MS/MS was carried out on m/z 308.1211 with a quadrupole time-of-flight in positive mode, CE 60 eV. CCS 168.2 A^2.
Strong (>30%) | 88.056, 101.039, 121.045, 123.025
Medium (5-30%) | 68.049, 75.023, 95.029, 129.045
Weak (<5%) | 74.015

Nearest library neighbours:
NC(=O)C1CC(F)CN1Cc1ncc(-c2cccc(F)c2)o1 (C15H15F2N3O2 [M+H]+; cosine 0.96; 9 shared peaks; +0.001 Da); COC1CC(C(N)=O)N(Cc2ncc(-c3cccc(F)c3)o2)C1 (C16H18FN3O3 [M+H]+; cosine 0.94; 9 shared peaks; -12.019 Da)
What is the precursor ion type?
[M+H]+
Assigned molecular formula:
C15H15F2N3O2
Propose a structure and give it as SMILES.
NC(=O)C1CC(F)CN1Cc1ncc(-c2ccccc2F)o1
